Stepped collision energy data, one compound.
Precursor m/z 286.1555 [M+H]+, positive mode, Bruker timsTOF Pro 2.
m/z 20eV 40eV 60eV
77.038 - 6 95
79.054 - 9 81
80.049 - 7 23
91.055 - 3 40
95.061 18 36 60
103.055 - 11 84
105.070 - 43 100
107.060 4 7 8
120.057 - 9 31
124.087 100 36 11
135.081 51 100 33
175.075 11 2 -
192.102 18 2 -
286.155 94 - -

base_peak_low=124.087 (C6H10N3+); base_peak_high=105.070 (C8H9+)
Question: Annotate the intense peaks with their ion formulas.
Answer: 192.102 C11H14NO2+; 175.075 C11H11O2+; 135.081 C9H11O+; 124.087 C6H10N3+; 120.057 C6H6N3+; 105.070 C8H9+; 103.055 C8H7+; 95.061 C5H7N2+
Question: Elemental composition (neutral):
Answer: C16H19N3O2
Question: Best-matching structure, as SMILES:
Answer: COc1cccc(C(C)C(=O)N2CCc3[nH]ncc3C2)c1
